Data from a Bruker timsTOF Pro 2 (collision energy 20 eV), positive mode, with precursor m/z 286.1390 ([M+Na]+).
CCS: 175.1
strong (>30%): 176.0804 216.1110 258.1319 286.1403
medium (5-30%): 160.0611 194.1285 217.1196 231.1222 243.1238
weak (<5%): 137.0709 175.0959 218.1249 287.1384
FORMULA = C11H17N7O
SMILES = CC(C)n1ccc(C(=O)NC(C)(C)c2nnn[nH]2)n1
